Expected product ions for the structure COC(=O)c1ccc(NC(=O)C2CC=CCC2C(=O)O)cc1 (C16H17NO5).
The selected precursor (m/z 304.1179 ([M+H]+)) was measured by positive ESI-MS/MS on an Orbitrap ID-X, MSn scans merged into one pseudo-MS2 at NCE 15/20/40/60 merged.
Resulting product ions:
m/z 79.054 306 (C6H7+), 81.070 526 (C6H9+), 120.044 632 (C7H6NO+), 122.060 458 (C7H8NO+), 150.055 433 (C8H8NO2+), 152.070 597 (C8H10NO2+), 178.050 472 (C9H8NO3+), 286.107 999 (C16H16NO4+).
